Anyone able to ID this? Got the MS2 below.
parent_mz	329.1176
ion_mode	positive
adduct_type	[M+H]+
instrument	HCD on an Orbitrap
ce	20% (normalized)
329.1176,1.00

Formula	C15H16N6OS
Groups	furan; pyrazole
Smiles	Cc1occc1-c1nnc2sc(-c3cc(CC(C)C)[nH]n3)nn12
Name	6-(3-isobutyl-1H-pyrazol-5-yl)-3-(2-methyl-3-furyl)[1,2,4]triazolo[3,4-b][1,3,4]thiadiazole
